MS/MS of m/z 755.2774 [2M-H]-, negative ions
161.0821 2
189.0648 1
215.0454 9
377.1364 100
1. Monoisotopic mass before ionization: 378.1416
2. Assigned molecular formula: C17H17F3N6O
3. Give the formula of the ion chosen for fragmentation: C34H33F6N12O2-
4. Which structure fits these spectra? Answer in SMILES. Cc1nn(C)c2ncc(NC(=O)C3CCn4c(cnc4C(F)(F)F)C3)cc12
5. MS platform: Bruker timsTOF Pro 2
6. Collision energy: stepped 20/40/60 eV
7. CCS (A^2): 265.9
